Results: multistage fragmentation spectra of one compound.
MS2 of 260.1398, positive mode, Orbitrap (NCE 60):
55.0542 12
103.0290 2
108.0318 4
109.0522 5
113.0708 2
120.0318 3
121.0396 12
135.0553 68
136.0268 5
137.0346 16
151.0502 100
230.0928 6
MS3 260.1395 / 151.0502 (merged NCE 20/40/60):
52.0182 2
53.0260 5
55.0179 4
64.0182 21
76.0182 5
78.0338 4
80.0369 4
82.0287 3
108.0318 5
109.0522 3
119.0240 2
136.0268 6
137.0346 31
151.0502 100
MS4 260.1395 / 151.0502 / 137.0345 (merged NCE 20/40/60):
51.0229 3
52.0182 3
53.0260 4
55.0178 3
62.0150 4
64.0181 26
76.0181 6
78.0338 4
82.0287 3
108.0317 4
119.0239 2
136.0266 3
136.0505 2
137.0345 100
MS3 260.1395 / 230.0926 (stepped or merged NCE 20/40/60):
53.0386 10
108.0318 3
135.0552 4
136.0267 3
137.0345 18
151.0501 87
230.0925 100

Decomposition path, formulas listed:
C14H18N3O2+, minus C2H6 gives C12H12N3O2+
Adduct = [M+H]+
Formula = C14H17N3O2
Smiles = COc1cc(-c2noc(C(C)(C)C3CC3)n2)ccn1
